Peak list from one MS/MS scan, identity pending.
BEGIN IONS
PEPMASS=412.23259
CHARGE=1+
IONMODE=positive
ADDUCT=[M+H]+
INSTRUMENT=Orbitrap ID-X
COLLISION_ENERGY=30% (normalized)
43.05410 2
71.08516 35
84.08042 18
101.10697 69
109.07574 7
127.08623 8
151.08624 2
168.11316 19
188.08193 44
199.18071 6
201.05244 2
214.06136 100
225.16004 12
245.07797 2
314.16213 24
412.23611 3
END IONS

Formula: C22H29N5O3
Smiles: CCC(CC)C(=O)N1CCC(NC(=O)Nc2ccc(Oc3cccnc3)nc2)CC1
